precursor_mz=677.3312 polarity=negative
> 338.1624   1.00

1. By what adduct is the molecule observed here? [2M-H]-
2. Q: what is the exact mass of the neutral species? 339.1695
3. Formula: C18H21N5O2
4. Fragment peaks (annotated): 338.1624 C18H20N5O2-
5. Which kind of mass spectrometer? Bruker timsTOF Pro 2
6. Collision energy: 40 eV
